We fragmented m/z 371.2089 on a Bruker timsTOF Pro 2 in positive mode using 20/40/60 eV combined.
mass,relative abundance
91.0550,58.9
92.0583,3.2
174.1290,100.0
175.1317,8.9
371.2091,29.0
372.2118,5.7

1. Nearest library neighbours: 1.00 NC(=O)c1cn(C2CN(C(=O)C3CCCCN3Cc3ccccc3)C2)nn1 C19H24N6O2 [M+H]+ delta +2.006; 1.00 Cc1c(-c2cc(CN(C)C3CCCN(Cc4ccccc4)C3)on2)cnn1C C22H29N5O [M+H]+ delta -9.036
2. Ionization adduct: [M+H]+
3. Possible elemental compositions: C14H32Cl2N6O (+0.4 ppm), C17H33ClF2N2S (-1.3 ppm), C20H26N4O3 (+3.1 ppm), C13H23FN10O2 (+7.2 ppm), C17H27F5N2O (-7.4 ppm); 54 CHNOPSFCl formulas within 10 ppm
4. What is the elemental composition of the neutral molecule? C20H26N4O3
5. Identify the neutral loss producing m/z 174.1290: C8H11N3O3
6. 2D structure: Cc1nc(C2CN(C(=O)C3CCCCN3Cc3ccccc3)CCO2)no1
7. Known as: 4-(1-benzylpiperidine-2-carbonyl)-2-(5-methyl-1,2,4-oxadiazol-3-yl)morpholine
